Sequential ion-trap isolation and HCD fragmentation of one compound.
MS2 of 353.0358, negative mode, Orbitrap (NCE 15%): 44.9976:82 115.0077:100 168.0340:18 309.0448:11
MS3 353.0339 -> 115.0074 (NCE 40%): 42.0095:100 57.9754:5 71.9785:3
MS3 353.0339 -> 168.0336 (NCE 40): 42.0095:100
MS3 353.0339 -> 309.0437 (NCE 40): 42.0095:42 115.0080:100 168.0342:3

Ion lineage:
C9H9N10O2S2- -(C7H6N6O2S)-> C2H3N4S-
C9H9N10O2S2- -(CO2)-> C8H9N10S2-
{"adduct": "[M+HCOO]-", "formula": "C8H8N10S2", "smiles": "Cn1nnnc1Sc1ccc(Sc2nnnn2C)nn1", "name": "3,6-bis[(1-methyl-1H-tetraazol-5-yl)sulfanyl]pyridazine"}
